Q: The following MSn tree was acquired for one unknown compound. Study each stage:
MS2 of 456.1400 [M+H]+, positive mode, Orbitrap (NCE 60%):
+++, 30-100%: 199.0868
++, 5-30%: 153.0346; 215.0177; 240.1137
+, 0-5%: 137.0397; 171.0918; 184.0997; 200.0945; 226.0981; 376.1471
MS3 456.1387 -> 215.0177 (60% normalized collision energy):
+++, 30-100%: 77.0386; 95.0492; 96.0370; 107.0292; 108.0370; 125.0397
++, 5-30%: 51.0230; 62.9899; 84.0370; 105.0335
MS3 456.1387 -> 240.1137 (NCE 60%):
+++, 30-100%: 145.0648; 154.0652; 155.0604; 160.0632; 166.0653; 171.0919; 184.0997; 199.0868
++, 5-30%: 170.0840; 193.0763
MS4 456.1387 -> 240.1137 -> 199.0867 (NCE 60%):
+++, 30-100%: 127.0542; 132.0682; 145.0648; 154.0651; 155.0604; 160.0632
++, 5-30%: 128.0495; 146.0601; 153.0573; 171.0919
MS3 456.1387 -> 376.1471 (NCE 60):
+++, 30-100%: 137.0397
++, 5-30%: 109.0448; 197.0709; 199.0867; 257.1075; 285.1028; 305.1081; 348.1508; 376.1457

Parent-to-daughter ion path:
C23H23FN3O4S+ -(C14H15N3O)-> C9H8FO3S+
C23H23FN3O4S+ -(C9H9FO3S)-> C14H14N3O+ -(C2H3N)-> C12H11N2O+
C23H23FN3O4S+ -(CHFO3)-> C22H22N3OS+
FORMULA	C23H22FN3O4S
CLASS	Organoheterocyclic compounds > Benzoxazepines
SMILES	Cc1c(C(=O)N2CCOc3ccc(-c4ccc(N)nc4)cc3C2)ccc(S(C)(=O)=O)c1F
